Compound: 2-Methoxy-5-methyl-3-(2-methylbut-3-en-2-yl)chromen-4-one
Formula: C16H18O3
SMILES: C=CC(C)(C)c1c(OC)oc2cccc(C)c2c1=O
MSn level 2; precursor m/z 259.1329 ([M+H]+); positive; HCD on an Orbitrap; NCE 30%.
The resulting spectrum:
[259.1329:358] = C16H19O3+
[217.0861:304] = C13H13O3+
[203.0703:1000]
[149.0596:51] = C9H9O2+
